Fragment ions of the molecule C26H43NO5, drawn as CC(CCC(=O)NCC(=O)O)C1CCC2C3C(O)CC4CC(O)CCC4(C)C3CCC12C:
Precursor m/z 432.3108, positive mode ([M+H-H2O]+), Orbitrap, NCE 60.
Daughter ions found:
MAJOR (> 30 %) | 107.0854 [C8H11+]	119.0854 [C9H11+]
MODERATE (5–30 %) | 69.0333 [C4H5O+]	83.0489 [C5H7O+]	85.0282 [C4H5O2+]	91.0540 [C7H7+]	93.0697 [C7H9+]	105.0697 [C8H9+]	135.0804 [C9H11O+]
MINOR (≤ 5 %) | 55.0541 [C4H7+]	57.0334 [C3H5O+]	61.0283 [C2H5O2+]	76.0391 [C2H6NO2+]	79.0540 [C6H7+]	81.0697 [C6H9+]	95.0854 [C7H11+]	109.1011 [C8H13+]	111.0439	121.1010 [C9H13+]	145.1011 [C11H13+]
